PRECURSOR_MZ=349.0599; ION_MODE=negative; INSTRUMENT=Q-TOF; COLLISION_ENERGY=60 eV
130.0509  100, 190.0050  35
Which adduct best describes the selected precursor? [M-H]-. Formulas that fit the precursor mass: C16H15ClN2O5 (+0.6 ppm), C14H17ClF2N2O2S (+1.3 ppm), C12H16FN2O7P (-2.1 ppm), C15H18ClF2O3P (+6.2 ppm); 128 CHNOPSFCl formulas within 10 ppm. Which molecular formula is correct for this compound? C16H15ClN2O5. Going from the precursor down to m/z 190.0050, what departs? C6H9NO4. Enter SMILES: O=C(O)C1COCCN1C(=O)Cc1coc(-c2ccc(Cl)cc2)n1.
